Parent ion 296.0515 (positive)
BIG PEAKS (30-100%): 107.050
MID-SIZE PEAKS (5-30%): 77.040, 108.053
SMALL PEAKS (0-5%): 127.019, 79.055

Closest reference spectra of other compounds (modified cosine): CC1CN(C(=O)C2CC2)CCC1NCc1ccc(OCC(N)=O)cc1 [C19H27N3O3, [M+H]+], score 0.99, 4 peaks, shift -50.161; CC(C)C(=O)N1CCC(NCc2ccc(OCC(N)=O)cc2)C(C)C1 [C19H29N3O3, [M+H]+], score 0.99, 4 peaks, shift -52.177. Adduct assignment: [M+H]+. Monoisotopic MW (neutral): 295.0434. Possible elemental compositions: C7H13F4N3OS2 (+2.1 ppm), C14H14ClNO2S (+2.9 ppm), C9H8F3N3O5 (+8.9 ppm); 63 CHNOPSFCl formulas within 10 ppm. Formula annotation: C14H14ClNO2S. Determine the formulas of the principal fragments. 77.040 C6H5+. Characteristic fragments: 77.040 = phenyl. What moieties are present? sulfone; aniline nitrogen; benzene ring; aryl chloride. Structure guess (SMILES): CS(=O)(=O)c1ccc(CNc2ccccc2Cl)cc1. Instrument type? Bruker timsTOF Pro 2. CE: 40 eV. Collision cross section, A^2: 171.4.
